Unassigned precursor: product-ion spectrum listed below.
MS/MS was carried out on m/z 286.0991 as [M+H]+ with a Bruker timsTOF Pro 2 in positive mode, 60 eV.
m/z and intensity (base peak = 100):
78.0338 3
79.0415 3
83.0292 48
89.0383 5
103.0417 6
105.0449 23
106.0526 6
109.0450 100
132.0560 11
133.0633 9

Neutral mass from [M+H]+: 286.0991 - 1.0073 = 285.0918 Da.
Considering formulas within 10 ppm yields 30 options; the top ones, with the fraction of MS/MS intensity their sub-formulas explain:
C8H12FN9S -0.8 ppm, 100%
C15H12FN3O2 +1.6 ppm, 100%
C12H13F2N3O3 -2.4 ppm, 100%
C10H13ClFN7 +4.6 ppm, 100%
C15H15N3OS -6.2 ppm, 100%
Candidates C15H12FN3O2 and C8H12FN9S share identical fragment coverage; final call C15H12FN3O2 (+1.6 ppm, RDBE 11).
Proposed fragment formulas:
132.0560 C7H6N3+, loss of C8H7FO2
109.0450 C7H6F+, loss of C8H7N3O2; fluorobenzyl
103.0417 C7H5N+, loss of C8H8FN2O2
89.0383 C7H5+, loss of C8H8FN3O2
Structural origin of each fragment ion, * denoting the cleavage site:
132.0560 *Nc1ccc2[nH]nc(*)c2c1
109.0450 *Cc1cccc(F)c1
103.0417 *NCc1cccc(*)c1
89.0383 *Cc1cccc(*)c1
Compound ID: 5-{[(3-fluorophenyl)methyl]amino}-1H-indazole-3-carboxylic acid; molecular formula C15H12FN3O2; SMILES O=C(O)c1n[nH]c2ccc(NCc3cccc(F)c3)cc12
